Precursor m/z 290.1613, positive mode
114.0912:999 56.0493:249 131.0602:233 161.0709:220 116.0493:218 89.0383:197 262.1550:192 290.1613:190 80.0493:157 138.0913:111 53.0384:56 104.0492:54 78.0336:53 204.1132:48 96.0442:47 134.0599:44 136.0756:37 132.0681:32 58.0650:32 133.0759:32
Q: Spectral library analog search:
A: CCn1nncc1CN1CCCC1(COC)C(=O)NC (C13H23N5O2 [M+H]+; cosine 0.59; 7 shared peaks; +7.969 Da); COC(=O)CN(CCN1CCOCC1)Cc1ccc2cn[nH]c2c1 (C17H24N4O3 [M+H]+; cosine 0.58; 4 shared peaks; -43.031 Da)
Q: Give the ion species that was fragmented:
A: [M+H]+
Q: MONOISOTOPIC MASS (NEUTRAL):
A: 289.1539
Q: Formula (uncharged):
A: C14H19N5O2
Q: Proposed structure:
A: CC1COCCN1Cc1cn(-c2ccnc(CO)c2)nn1
Q: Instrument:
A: Orbitrap ID-X
Q: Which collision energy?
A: stepped or merged NCE 20/30/60
